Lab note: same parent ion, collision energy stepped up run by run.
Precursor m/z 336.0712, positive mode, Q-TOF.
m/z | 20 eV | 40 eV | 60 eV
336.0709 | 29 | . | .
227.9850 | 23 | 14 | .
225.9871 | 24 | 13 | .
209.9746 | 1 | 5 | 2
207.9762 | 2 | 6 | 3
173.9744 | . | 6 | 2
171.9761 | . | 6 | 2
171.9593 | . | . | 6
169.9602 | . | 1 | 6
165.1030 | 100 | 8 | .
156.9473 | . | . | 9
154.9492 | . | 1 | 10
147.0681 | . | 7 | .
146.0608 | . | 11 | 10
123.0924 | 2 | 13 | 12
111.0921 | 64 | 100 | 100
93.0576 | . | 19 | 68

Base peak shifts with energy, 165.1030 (C9H13N2O+) first, then 111.0921 (C6H11N2+) at the top of the ramp.
The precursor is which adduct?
[M+H]+
Which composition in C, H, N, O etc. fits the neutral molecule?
C15H18BrN3O
Give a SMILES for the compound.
Cc1nn(CCC(=O)Nc2ccc(Br)cc2)c(C)c1C
Name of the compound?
N-(4-bromophenyl)-3-(3,4,5-trimethyl-1H-pyrazol-1-yl)propanamide
